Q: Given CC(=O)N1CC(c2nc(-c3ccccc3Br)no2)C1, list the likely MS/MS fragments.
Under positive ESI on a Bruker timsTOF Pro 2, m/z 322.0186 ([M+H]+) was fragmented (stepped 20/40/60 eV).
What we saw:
over 30%: 250.982	322.020. 5 to 30%: 84.045	154.950	196.971	280.008. up to 5%: 118.053	126.055.
